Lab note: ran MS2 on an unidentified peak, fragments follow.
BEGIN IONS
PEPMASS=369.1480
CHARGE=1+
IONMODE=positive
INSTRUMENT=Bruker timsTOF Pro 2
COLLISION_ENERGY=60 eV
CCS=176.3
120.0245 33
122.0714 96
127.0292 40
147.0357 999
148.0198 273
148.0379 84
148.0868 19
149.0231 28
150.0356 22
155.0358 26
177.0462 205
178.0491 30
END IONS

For [M+H]+ the neutral molecule weighs 369.1480 - 1.0073 = 368.1407.
Elemental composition C18H17FN6O2 (+2.8 ppm, RDBE 13), picked from 99 formulas within 10 ppm.
Breaking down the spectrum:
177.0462 C9H6FN2O+, loss of C9H12N4O
148.0198 C8H3FNO+, loss of C10H15N5O
147.0357 C8H4FN2+, loss of C10H14N4O2
127.0292 C8H3N2+, loss of C10H15FN4O2
122.0714 C6H8N3+, loss of C12H10FN3O2
Possible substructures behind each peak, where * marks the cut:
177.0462 *Cn1cnc2cccc(F)c2c1=O
Confirmed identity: 5-fluoro-3-{2-oxo-2-[4-(pyrimidin-2-yl)piperazin-1-yl]ethyl}-3,4-dihydroquinazolin-4-one, C18H17FN6O2, O=C(Cn1cnc2cccc(F)c2c1=O)N1CCN(c2ncccn2)CC1
